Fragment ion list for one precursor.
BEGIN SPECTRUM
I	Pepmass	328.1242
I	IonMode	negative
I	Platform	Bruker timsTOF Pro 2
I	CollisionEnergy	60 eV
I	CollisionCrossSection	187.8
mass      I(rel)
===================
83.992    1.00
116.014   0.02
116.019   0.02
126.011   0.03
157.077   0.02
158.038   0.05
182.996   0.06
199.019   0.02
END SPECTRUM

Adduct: [M-H]-. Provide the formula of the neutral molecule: C16H19N5OS. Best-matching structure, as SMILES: COCCc1nsc(NCc2ccc(-n3cccn3)cc2C)n1.
